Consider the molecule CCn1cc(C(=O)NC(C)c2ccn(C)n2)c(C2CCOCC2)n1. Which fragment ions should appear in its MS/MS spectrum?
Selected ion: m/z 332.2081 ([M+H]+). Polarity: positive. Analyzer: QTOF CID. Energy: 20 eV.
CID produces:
ions = [(109.077, 49), (161.108, 12), (163.087, 3), (179.119, 9), (189.103, 2), (207.113, 100), (224.141, 9), (332.209, 10)]
Ion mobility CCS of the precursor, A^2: 182.4
